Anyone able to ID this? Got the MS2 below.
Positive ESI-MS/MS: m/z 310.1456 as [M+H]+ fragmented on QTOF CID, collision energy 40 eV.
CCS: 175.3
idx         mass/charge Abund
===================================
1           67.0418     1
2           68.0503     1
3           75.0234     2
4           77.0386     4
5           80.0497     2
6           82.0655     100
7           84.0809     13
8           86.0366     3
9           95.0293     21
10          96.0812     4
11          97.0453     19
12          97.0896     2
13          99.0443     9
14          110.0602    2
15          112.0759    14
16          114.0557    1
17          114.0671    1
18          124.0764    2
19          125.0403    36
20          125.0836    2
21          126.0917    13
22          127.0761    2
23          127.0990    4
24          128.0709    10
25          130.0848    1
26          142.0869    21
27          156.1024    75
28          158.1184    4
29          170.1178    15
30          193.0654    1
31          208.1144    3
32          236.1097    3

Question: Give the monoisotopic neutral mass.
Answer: 309.1376
Question: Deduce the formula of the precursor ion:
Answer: C16H21FNO4+
Question: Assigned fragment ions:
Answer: 170.1178 C9H16NO2+; 156.1024 C8H14NO2+; 142.0869 C7H12NO2+; 125.0403 C7H6FO+; 112.0759 C6H10NO+; 97.0453 C6H6F+; 95.0293 C6H4F+; 82.0655 C5H8N+
Question: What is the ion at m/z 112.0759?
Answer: C6H10NO+
Question: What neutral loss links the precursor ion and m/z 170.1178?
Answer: C7H5FO2
Question: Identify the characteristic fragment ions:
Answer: 84.0809 = tetrahydropyridinium (piperidine type)
Question: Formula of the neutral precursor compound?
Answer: C16H20FNO4
Question: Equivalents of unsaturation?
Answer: 7
Question: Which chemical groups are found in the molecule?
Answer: ester, amide, benzene ring, piperidine, aryl fluoride
Question: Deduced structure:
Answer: C(Oc1ccc(F)cc1)C(=O)N1CCC(C(=O)OCC)CC1
